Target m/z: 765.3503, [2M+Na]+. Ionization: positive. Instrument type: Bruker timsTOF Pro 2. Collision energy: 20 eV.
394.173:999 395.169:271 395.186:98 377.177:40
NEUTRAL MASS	371.1821
FORMULA	C18H24F3N3O2
PRECURSOR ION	C36H48F6N6NaO4+
